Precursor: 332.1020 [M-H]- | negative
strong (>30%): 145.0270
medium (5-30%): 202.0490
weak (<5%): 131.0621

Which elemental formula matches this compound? C17H14F3N3O. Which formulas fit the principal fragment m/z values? 202.0490 C9H7F3NO-; 145.0270 C7H4F3-. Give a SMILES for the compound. CN(Cc1nc2ccccc2[nH]1)C(=O)c1ccc(C(F)(F)F)cc1. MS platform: Bruker timsTOF Pro 2. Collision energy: 40 eV. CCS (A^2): 175.7.
